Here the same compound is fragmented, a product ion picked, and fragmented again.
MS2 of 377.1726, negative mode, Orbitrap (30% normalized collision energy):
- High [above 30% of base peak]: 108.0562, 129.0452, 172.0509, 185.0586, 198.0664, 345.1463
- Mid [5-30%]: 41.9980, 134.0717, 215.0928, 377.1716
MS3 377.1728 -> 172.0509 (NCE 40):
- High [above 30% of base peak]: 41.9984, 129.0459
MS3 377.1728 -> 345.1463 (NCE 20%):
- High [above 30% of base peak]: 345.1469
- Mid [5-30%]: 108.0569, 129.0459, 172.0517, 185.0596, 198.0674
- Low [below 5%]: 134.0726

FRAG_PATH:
C20H21N6O2- -(C11H15N3O)-> C9H6N3O-
C20H21N6O2- -(CH4O)-> C19H17N6O-
Ion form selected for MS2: [M-H]-. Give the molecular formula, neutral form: C20H22N6O2. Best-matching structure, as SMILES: COC1CC(CNC(=O)c2cnc3cnccc3c2)N(c2cc(C)ncn2)C1.
